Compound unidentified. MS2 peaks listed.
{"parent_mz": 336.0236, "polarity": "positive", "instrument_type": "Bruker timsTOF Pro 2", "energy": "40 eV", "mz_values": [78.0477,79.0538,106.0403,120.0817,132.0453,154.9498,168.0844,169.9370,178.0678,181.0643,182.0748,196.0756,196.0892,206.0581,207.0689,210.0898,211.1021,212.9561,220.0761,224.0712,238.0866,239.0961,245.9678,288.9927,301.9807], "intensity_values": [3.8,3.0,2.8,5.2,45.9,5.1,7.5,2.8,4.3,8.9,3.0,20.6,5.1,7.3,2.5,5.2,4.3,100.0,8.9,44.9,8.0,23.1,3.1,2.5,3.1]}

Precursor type [M+H]+; M(neutral) = 336.0236 - 1.0073 = 335.0163 Da.
Elemental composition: C15H14BrNO3, +1.8 ppm, RDBE 9.
Working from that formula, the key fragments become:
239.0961 C15H13NO2+, loss of BrH2O
224.0712 C14H10NO2+, loss of CH5BrO
212.9561 C8H6BrO2+, loss of C7H9NO
196.0756 C13H10NO+, loss of C2H5BrO2
132.0453 C8H6NO+, loss of C7H9BrO2
Conclusion: 4-bromo-N-[3-(hydroxymethyl)phenyl]-2-methoxybenzamide, C15H14BrNO3, COc1cc(Br)ccc1C(=O)Nc1cccc(CO)c1.
